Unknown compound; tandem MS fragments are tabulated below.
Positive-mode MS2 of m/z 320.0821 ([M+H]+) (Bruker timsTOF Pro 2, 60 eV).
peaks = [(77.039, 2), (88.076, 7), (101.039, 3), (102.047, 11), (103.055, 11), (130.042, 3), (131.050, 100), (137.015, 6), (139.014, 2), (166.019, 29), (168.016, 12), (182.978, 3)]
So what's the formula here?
C14H19Cl2NO3
Deduced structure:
COC(CN(C)C1c2cc(Cl)cc(Cl)c2CC1O)OC
